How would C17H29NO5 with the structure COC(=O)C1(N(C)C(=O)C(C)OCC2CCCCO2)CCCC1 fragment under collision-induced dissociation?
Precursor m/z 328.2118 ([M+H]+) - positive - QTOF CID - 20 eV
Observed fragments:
99.081:999 143.108:969 158.119:878 296.186:857 328.212:315 268.191:232 81.070:159 98.097:154
CCS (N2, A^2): 175.3
